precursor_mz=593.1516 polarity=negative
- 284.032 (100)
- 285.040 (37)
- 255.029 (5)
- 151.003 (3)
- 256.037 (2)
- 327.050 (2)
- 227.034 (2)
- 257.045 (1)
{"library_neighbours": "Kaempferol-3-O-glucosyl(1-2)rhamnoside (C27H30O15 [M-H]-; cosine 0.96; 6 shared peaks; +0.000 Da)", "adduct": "[M-H]-", "neutral_mass": "594.1585", "candidate_formulas": "C19H32ClFN4O14 (+0.2 ppm), C27H30O15 (+0.7 ppm), C17H32Cl2F4N6O8 (-1.0 ppm), C23H31N8O5PS2 (-1.3 ppm), C25H36Cl2N2O8S (+3.3 ppm); 447 CHNOPSFCl formulas within 5 ppm", "formula": "C27H30O15", "fragments": "285.040 C15H9O6-; 284.032 C15H8O6-; 255.029 C14H7O5-", "class": "Phenylpropanoids and polyketides > Flavonoids > Flavonoid glycosides", "name": "Kaempferol 3-robinobioside", "smiles": "CC1OC(OCC2OC(Oc3c(-c4ccc(O)cc4)oc4cc(O)cc(O)c4c3=O)C(O)C(O)C2O)C(O)C(O)C1O", "reported_from": "Ginkgo biloba, Camellia sinensis, Prunus avium, Morinda morindoides and others", "instrument": "Orbitrap ID-X", "collision_energy": "45% (normalized)"}
